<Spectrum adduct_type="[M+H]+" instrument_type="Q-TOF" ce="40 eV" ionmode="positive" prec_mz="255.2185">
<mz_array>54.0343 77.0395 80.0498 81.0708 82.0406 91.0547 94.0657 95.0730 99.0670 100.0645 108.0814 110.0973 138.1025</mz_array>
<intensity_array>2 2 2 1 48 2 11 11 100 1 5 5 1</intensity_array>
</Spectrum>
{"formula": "C13H26N4O", "smiles": "CCC(CC)(CO)NCc1cn(C(C)(C)C)nn1", "name": "2-{[(1-tert-butyl-1H-1,2,3-triazol-4-yl)methyl]amino}-2-ethylbutan-1-ol"}
